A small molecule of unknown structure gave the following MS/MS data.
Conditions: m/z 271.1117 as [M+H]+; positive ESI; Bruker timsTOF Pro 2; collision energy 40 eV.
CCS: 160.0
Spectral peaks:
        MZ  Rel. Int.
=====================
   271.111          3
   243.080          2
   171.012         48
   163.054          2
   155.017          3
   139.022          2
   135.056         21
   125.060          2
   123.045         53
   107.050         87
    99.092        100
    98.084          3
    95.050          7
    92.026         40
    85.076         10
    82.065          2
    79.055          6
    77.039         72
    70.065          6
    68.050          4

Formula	C12H18N2O3S
Smiles	COc1ccc(S(=O)(=O)N2CCCNCC2)cc1
